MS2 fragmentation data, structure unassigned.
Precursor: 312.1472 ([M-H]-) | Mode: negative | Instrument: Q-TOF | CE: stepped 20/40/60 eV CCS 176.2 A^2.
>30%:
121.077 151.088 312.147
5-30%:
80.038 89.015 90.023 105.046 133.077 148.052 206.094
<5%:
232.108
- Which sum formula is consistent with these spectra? C16H19N5O2
- Enter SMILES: Cn1c(C#N)ccc1C(=O)NCC1CCCOC1c1ccn[nH]1
